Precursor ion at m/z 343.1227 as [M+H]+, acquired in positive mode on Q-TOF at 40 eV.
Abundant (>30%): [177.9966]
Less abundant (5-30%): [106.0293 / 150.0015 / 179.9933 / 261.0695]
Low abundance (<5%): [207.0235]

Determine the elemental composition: C17H18N4O2S. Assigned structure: Cc1nccn1C1CCCN(C(=O)c2csc(-c3ccco3)n2)C1.
